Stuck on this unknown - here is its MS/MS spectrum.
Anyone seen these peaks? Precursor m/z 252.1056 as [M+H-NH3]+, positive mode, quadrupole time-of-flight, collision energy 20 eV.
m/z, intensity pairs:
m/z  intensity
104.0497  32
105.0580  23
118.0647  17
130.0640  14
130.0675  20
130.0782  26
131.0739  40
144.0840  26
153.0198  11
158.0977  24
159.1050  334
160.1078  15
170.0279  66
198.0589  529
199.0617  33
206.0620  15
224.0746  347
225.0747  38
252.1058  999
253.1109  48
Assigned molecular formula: C13H20N2O2S
Proposed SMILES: CCS(=O)(=O)c1ccc(N2CCC(N)CC2)cc1
